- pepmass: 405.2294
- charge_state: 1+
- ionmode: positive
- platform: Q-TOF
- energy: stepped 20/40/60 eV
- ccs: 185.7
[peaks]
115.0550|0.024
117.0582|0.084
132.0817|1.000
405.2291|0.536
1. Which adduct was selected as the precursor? [M+H]+
2. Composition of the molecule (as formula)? C24H28N4O2
3. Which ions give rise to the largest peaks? 132.0817 C9H10N+, 117.0582 C8H7N+
4. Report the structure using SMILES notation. O=C(CN1CCc2ccccc21)N1CCN(C(=O)CN2CCc3ccccc32)CC1
5. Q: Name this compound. 2-(2,3-dihydro-1H-indol-1-yl)-1-{4-[2-(2,3-dihydro-1H-indol-1-yl)acetyl]piperazin-1-yl}ethan-1-one
